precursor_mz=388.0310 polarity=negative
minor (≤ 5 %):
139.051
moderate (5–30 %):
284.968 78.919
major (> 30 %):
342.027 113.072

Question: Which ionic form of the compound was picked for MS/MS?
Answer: [M+HCOO]-
Question: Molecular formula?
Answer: C13H15BrFN3O2
Question: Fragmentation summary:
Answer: 342.027 C13H14BrFN3O2-; 284.968 C10H7BrFN2O2-; 113.072 C5H9N2O-; 78.919 Br-
Question: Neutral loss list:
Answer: CH2O2 (formic acid from the adduct) to 342.027
Question: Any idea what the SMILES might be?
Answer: C=CCNC(=O)CNC(=O)NCc1ccc(F)cc1Br
Question: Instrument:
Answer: Bruker timsTOF Pro 2
Question: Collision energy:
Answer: 20 eV
Question: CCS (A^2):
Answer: 178.4
